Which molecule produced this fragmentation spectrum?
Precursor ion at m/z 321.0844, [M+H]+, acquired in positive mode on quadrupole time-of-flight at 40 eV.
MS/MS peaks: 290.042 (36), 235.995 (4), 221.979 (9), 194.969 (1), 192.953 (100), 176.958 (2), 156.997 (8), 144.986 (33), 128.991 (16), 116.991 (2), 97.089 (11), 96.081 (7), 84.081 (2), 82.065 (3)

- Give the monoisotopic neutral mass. 320.0762
- MS2 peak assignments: 290.042 C12H14ClFNO2S+, 235.995 C8H8ClFNO2S+, 221.979 C7H6ClFNO2S+, 192.953 C6H3ClFO2S+, 128.991 C6H3ClF+, 97.089 C6H11N+, 96.081 C6H10N+, 82.065 C5H8N+
- What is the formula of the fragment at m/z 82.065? C5H8N+
- What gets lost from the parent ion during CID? CH5N (methylamine) to 290.042
- Neutral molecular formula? C13H18ClFN2O2S
- What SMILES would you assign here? CNCC1CCN(S(=O)(=O)c2ccc(Cl)cc2F)CC1
